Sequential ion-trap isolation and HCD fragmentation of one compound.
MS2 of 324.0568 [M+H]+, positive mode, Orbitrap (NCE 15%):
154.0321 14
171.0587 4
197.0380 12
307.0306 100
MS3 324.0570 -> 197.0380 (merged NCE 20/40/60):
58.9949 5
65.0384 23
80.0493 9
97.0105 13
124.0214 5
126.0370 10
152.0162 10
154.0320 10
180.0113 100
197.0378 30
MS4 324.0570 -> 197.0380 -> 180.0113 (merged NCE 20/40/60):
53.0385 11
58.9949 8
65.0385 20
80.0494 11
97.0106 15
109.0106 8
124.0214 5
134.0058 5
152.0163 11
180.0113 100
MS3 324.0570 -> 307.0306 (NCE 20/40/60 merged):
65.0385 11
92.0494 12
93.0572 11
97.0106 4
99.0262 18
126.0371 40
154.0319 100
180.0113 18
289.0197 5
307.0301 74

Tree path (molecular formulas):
C14H15ClN3O2S+ -(C6H6ClN)-> C8H9N2O2S+ -(H3N)-> C8H6NO2S+
C14H15ClN3O2S+ -(H3N)-> C14H12ClN2O2S+
formula	C14H14ClN3O2S
smiles	Cc1sc(NC(=O)Nc2ccc(Cl)cc2)c(C(N)=O)c1C
